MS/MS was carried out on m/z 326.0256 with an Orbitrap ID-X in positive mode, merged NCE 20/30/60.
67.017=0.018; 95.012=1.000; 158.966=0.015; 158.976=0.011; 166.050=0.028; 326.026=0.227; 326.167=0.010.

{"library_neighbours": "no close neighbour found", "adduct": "[M+H]+", "candidate_formulas": "C7H18Cl2N3O3PS (-0.1 ppm), C9H15ClF3NO2S2 (-0.5 ppm), C9H7ClF3N5O3 (-1.9 ppm), C11H6F2N5O3P (+2.1 ppm), C14H12ClNO4S (+2.4 ppm); 44 CHNOPSFCl formulas within 5 ppm", "formula": "C14H12ClNO4S", "smiles": "O=C(c1ccoc1)N1CC(S(=O)(=O)c2ccc(Cl)cc2)C1"}
